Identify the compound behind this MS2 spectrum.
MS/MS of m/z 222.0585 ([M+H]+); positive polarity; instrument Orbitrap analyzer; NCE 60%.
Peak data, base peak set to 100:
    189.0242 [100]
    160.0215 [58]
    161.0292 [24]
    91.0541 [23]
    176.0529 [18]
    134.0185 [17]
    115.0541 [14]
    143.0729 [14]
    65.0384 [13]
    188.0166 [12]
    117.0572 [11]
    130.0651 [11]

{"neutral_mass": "221.0510", "precursor_ion": "C11H12NO2S+", "fragments": "189.0242 C10H7NOS+; 161.0292 C9H7NS+; 160.0215 C9H6NS+", "formula": "C11H11NO2S", "rdbe": "7", "groups": "carboxylic acid, thiophene", "name": "3-(2,5-dimethyl-1H-pyrrol-1-yl)thiophene-2-carboxylic acid", "smiles": "O=C(O)c1sccc1-n1c(C)ccc1C"}
